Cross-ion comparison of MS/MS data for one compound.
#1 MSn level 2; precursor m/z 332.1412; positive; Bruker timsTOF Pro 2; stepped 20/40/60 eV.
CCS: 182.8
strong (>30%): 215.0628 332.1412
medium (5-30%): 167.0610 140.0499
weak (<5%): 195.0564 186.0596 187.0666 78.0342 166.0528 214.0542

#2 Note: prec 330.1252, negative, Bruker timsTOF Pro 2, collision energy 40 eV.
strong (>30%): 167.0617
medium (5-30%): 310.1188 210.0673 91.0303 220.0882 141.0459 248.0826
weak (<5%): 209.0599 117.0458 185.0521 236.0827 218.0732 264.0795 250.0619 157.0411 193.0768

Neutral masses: 331.1339 from 332.1412 as [M+H]+, 331.1325 from 330.1252 as [M-H]-.
Composition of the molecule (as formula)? C17H18FN3O3
Determine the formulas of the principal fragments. from the [M+H]+ precursor, 215.0628 C12H8FN2O+; 186.0596 C11H7FN2+
Which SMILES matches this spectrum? O=C(NCC1COCCO1)c1cccnc1Nc1ccccc1F
